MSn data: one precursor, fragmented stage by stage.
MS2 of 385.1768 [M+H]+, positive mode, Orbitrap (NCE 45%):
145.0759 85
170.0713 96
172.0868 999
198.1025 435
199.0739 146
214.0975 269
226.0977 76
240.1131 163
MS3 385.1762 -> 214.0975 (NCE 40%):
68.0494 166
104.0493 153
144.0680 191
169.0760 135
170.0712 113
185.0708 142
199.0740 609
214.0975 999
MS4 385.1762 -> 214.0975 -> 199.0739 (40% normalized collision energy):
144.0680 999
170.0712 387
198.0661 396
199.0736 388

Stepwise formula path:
C22H21N6O+ -(C10H9N3)-> C12H12N3O+ -(CH3)-> C11H9N3O+
{"formula": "C22H20N6O", "smiles": "O=c1cc(N2CCN(c3cnc4ccccc4n3)CC2)c(-c2ccccc2)n[nH]1"}
